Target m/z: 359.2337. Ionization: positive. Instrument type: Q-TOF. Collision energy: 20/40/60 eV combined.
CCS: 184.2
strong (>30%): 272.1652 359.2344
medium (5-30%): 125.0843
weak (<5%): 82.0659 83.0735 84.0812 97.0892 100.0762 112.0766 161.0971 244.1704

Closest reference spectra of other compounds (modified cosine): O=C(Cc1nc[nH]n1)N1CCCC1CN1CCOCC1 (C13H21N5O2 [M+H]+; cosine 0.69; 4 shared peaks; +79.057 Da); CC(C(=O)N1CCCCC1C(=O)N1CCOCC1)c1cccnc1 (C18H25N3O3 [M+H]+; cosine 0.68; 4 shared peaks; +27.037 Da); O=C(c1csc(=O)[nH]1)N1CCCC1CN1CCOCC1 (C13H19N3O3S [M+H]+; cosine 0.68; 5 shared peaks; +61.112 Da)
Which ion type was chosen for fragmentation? [M+H]+
Empirical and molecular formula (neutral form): C21H30N2O3
What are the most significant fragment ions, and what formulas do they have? 272.1652 C17H22NO2+; 161.0971 C11H13O+; 125.0843 C7H11NO+; 100.0762 C5H10NO+; 97.0892 C6H11N+
Identify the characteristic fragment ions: 100.0762 = methylene-morpholinium
Identify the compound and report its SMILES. O=C(COc1ccc2c(c1)CCCC2)N1CCCC1CN1CCOCC1
Structure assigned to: 1-{2-[(morpholin-4-yl)methyl]pyrrolidin-1-yl}-2-(5,6,7,8-tetrahydronaphthalen-2-yloxy)ethan-1-one
